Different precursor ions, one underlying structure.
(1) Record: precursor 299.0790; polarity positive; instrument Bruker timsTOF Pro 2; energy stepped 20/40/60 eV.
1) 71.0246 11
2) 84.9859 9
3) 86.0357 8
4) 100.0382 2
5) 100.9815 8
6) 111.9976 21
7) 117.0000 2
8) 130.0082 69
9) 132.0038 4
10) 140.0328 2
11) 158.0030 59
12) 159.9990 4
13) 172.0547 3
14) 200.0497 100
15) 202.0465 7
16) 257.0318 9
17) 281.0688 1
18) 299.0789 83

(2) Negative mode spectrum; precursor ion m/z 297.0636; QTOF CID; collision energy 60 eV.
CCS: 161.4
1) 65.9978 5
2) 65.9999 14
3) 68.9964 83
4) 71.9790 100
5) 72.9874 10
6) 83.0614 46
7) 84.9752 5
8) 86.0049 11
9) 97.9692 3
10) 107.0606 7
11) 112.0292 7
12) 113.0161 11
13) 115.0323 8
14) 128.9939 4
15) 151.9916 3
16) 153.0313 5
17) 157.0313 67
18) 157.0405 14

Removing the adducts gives 298.0717 from 299.0790 as [M+H]+, 298.0709 from 297.0636 as [M-H]-.
Elemental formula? C9H13F3N4O2S. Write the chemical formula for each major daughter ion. from the [M-H]- precursor, 151.9916 C5H2N3OS-, 86.0049 C3HFNO-, 84.9752 C3HOS-, 68.9964 CF3-. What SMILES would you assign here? S(CC(=O)NCC(F)(F)F)c1n[nH]c(=O)n1CCC. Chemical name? 2-[(5-oxo-4-propyl-4,5-dihydro-1H-1,2,4-triazol-3-yl)sulfanyl]-N-(2,2,2-trifluoroethyl)acetamide.
